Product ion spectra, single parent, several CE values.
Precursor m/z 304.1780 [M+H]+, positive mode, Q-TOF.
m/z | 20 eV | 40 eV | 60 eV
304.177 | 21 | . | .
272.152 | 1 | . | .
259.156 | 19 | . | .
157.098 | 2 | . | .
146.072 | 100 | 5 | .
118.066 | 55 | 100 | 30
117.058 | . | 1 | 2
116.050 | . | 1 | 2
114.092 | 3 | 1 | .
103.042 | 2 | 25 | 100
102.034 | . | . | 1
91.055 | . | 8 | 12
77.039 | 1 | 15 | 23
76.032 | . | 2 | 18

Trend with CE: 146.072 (C8H8N3+) dominant early, 103.042 (C7H5N+) dominant late.
1. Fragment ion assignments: 259.156 C14H19N4O+; 146.072 C8H8N3+; 118.066 C8H8N+; 103.042 C7H5N+; 91.055 C7H7+; 77.039 C6H5+; 76.032 C6H4+
2. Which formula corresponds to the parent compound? C15H21N5O2
3. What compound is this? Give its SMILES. COCC1(C(N)=O)CCCN1Cc1ccc2c(c1)nnn2C
